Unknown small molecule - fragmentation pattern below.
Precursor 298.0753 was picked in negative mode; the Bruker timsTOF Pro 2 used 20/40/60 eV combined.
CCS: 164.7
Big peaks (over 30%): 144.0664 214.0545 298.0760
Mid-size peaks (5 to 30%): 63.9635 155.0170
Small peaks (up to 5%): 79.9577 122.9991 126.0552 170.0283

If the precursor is [M-H]-, then M = 298.0753 + 1.0073 = 299.0826 Da.
Within 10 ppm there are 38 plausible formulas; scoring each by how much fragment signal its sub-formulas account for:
C13H17NO5S -0.6 ppm, 100%
C8H18ClN5O3S +2.3 ppm, 100%
C9H13N7O3S +8.4 ppm, 100%
Fragment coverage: C13H17NO5S equals C9H13N7O3S. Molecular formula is C13H17NO5S (-0.6 ppm, RDBE 6).
With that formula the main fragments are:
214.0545 C9H12NO3S-, loss of C4H4O2
155.0170 C7H7O2S-, loss of C6H9NO3
144.0664 C6H10NO3-, loss of C7H6O2S
122.9991 C2H5NO3S-, loss of C11H11O2
79.9577 O3S-, loss of C13H16NO2
63.9635 O2S-, loss of C13H16NO3
Everything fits 2-(4-phenylmethanesulfonylmorpholin-2-yl)acetic acid, C13H17NO5S, SMILES O=C(O)CC1CN(S(=O)(=O)Cc2ccccc2)CCO1.
